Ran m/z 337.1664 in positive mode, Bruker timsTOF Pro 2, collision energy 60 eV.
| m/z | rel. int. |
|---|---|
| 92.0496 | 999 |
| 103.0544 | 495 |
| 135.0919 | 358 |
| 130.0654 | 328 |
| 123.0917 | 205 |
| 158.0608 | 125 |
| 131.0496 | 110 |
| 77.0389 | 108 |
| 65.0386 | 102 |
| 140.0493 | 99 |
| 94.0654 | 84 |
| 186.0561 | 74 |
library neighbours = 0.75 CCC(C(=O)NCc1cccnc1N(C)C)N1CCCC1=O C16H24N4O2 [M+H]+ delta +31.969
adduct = [M+H]+
neutral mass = 336.1586
formula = C19H20N4O2
smiles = Cc1nc(-c2ccco2)ccc1C(=O)NCc1cccnc1N(C)C
